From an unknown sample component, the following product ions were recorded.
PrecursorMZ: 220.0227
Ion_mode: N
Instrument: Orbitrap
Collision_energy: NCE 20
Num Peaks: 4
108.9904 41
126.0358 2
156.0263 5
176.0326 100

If [M-H]- is correct, the neutral compound is 220.0227 + 1.0073 = 221.0300 Da.
Of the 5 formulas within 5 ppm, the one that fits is C8H6F3NO3 (0.0 ppm, RDBE 5).
Assigned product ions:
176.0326 C7H5F3NO-, loss of carbon dioxide (CO2)
156.0263 C7H4F2NO-, loss of CHFO2
Here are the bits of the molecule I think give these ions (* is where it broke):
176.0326 *c1oc(C2CC2)nc1C(F)(F)F
Output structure O=C(O)c1oc(C2CC2)nc1C(F)(F)F, formula C8H6F3NO3.
